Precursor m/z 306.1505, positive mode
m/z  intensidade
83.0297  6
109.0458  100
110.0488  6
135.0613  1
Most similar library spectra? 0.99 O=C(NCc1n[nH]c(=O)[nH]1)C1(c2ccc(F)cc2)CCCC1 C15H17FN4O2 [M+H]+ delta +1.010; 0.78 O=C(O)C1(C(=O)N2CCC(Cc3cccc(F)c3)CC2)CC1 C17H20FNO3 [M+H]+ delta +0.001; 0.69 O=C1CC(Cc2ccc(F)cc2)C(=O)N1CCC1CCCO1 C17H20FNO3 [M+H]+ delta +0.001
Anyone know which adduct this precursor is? [M+H]+
Possible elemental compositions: C17H20FNO3 (+1.6 ppm), C14H25Cl2N3 (+2.2 ppm), C12H23N3O4S (+7.5 ppm); 26 CHNOPSFCl formulas within 10 ppm
Elemental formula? C17H20FNO3
MS2 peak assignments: 109.0458 C7H6F+
Canonical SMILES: O=C(O)C1CCN(C(=O)C2(c3ccc(F)cc3)CCCC2)C1
Which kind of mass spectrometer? Bruker timsTOF Pro 2
CE: 60 eV
CCS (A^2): 166.9
